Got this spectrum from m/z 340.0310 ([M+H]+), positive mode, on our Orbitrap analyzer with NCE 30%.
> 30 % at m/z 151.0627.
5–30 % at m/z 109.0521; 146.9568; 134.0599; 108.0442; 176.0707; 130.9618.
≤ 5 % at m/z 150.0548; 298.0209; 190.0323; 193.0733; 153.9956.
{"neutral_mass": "339.0235", "precursor_ion": "C14H14NO5S2+", "fragments": "176.0707 C10H10NO2+; 151.0627 C8H9NO2+; 146.9568 C4H3O2S2+; 134.0599 C8H8NO+; 130.9618 C4H3OS2+", "formula": "C14H13NO5S2", "rdbe": "9", "groups": "ester; amide; sulfonamide; benzene ring; thiophene", "smiles": "CC(=O)Oc1ccc(N(C(C)=O)S(=O)(=O)c2cccs2)cc1"}
